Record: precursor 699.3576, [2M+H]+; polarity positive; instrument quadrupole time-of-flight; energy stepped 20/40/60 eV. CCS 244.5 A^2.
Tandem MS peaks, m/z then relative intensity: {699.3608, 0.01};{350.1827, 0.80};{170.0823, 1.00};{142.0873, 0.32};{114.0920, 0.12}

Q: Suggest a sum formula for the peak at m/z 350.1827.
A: C16H24N5O4+
Q: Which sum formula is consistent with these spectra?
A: C16H23N5O4
Q: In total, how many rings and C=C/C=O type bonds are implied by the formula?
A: 8
Q: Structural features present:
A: amide, lactam, alcohol, piperazine, pyrazole
Q: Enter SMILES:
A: C1C(=O)N(c2cnn(C)c2)CCN1C(=O)CN1CCCCC(O)C1=O
